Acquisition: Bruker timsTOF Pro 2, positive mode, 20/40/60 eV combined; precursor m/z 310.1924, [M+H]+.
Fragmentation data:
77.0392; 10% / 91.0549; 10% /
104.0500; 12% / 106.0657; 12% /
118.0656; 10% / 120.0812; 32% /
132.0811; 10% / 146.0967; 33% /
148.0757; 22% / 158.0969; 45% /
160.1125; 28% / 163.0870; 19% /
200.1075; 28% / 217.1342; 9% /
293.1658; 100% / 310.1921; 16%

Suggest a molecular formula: C19H23N3O
Note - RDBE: 10
List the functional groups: amide; aniline nitrogen; benzene ring; pyrrolidine
Structure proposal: Cc1ccc(NCC2CCN(c3ccccc3)C2)cc1C(N)=O
